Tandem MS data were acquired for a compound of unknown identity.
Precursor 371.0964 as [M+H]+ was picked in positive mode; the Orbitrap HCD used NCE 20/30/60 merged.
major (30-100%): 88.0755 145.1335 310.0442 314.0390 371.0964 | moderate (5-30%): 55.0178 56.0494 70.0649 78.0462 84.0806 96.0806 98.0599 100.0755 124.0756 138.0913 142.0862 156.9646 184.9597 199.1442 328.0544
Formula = C16H23BrN2O3
Smiles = CC1CN(C(=O)CCOc2ccccc2Br)CCN1CCO
